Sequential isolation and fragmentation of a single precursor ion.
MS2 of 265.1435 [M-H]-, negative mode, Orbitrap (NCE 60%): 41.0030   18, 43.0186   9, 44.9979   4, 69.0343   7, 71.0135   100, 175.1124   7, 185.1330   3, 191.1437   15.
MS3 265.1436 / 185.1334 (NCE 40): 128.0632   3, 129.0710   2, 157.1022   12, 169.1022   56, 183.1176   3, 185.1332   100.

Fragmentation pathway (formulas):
C15H21O4-, minus CH4O4 gives C14H17-
Formula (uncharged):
C15H22O4
Class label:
Naphthofurans
Structure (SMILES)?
CC1(C)CCCC2(C)C1CC=C1C(=O)OC(O)C12O
Compound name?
1,9b-dihydroxy-6,6,9a-trimethyl-1,5,5a,7,8,9-hexahydrobenzo[e][2]benzofuran-3-one
